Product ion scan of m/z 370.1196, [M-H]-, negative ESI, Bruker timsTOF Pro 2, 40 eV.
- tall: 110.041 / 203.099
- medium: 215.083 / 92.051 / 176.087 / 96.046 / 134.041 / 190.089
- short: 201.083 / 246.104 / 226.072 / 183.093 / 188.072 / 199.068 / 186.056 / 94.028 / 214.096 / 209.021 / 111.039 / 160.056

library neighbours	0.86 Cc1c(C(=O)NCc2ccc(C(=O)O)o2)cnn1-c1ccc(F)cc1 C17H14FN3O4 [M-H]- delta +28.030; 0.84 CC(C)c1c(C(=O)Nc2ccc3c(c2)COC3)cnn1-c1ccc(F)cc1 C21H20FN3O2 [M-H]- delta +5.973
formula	C19H18FN3O4
fragments	215.083 C12H11N2O2-, 203.099 C12H12FN2-, 92.051 C6H6N-
rdbe	12
smiles	CC(C)c1c(C(=O)NCc2ccc(C(=O)O)o2)cnn1-c1ccc(F)cc1
